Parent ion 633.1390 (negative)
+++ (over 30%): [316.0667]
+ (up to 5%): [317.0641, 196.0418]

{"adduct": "[2M-H]-", "formula": "C16H15NO4S", "smiles": "C=CCN(c1ccccc1)S(=O)(=O)c1cccc(C(=O)O)c1", "instrument": "Bruker timsTOF Pro 2", "collision_energy": "20 eV", "ccs": "236.6"}
